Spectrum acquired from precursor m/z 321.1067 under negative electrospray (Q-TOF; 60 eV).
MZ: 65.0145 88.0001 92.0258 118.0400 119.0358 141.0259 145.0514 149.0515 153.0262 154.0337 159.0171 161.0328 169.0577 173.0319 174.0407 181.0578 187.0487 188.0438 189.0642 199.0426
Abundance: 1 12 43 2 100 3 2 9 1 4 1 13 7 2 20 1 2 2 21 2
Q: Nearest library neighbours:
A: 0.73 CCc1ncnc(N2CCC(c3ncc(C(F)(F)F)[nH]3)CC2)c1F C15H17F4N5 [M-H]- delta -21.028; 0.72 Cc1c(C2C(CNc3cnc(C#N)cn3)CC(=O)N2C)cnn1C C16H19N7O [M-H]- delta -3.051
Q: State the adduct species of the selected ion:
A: [M-H]-
Q: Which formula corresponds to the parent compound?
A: C14H13F3N6
Q: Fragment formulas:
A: 189.0642 C8H8F3N2-, 119.0358 C5H3N4-, 92.0258 C4H2N3-
Q: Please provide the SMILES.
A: N#Cc1nccnc1N1CCC(c2nc(C(F)(F)F)c[nH]2)CC1
